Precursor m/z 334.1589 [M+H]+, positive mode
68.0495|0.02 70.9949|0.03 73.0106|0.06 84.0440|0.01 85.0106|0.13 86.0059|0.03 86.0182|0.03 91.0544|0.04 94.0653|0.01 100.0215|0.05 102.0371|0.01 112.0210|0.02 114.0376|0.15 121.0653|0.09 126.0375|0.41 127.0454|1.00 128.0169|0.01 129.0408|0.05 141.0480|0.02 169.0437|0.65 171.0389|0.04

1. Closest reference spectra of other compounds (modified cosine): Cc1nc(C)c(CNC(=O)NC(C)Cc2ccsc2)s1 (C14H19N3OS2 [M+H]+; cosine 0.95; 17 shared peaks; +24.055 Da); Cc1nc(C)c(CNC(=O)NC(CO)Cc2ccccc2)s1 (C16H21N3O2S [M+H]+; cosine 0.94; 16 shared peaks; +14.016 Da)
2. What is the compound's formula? C17H23N3O2S
3. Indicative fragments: 91.0544 = benzyl/tropylium
4. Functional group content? methoxy, urea, benzene ring, thiazole
5. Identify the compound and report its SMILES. COc1cccc(CC(C)NC(=O)NCc2sc(C)nc2C)c1
6. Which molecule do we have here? 3-[(2,4-dimethyl-1,3-thiazol-5-yl)methyl]-1-[1-(3-methoxyphenyl)propan-2-yl]urea
7. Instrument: Bruker timsTOF Pro 2
8. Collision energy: 60 eV
9. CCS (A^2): 171.8
